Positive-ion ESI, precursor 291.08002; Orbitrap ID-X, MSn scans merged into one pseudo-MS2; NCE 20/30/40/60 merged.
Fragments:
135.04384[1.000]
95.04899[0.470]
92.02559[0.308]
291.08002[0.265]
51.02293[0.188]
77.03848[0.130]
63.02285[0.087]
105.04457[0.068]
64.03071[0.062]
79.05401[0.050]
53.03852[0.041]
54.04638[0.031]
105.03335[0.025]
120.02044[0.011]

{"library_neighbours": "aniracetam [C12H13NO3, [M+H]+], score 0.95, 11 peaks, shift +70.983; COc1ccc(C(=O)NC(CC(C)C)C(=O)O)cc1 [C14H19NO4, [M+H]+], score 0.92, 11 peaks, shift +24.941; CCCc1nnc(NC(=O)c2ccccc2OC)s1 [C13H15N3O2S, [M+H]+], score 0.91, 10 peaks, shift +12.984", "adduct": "[M+H]+", "neutral_mass": "290.0725", "formula": "C14H14N2O3S", "precursor_ion": "C14H15N2O3S+", "smiles": "COc1ccccc1C(=O)Nc1nc2c(s1)COCC2"}
